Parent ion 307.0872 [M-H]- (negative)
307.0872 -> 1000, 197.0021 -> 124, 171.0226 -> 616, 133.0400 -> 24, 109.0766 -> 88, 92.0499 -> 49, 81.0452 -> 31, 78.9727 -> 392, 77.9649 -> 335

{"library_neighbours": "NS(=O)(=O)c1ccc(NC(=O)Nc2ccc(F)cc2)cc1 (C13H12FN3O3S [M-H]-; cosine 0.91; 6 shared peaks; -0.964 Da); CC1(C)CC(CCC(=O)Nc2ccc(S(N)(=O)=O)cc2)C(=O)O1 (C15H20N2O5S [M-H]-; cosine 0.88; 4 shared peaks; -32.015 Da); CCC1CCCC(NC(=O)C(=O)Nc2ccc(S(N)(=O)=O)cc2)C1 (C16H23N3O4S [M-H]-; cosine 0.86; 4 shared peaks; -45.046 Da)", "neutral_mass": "308.0943", "candidate_formulas": "C13H16N4O3S (+0.5 ppm), C8H19F3N4OS2 (-2.5 ppm), C10H17FN4O4S (-3.2 ppm), C15H17ClF4 (-3.3 ppm); 28 CHNOPSFCl formulas within 5 ppm", "formula": "C13H16N4O3S", "fragments": "197.0021 C7H5N2O3S-; 171.0226 C6H7N2O2S-; 109.0766 C6H9N2-; 92.0499 C6H6N-; 81.0452 C4H5N2-; 78.9727 HNO2S-; 77.9649 NO2S-", "smiles": "CCn1ncc(C(=O)Nc2ccc(S(N)(=O)=O)cc2)c1C", "name": "1-ethyl-5-methyl-N-(4-sulfamoylphenyl)-1H-pyrazole-4-carboxamide", "instrument": "Orbitrap ID-X", "collision_energy": "NCE 20/45/60 merged"}
